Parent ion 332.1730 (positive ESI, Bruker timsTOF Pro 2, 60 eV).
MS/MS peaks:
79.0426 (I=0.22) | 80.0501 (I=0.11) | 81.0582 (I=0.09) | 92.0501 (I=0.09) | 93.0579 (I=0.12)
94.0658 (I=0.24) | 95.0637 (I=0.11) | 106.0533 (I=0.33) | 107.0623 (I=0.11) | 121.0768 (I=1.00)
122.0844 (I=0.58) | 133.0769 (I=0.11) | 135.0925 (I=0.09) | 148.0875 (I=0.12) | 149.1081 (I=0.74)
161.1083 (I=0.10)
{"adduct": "[M+H]+", "formula": "C16H21N5O3", "smiles": "CN(C)c1ccnc(C(=O)NC2COCC2Oc2cnn(C)c2)c1", "name": "4-(dimethylamino)-N-[(3S,4S)-4-[(1-methyl-1H-pyrazol-4-yl)oxy]oxolan-3-yl]pyridine-2-carboxamide"}
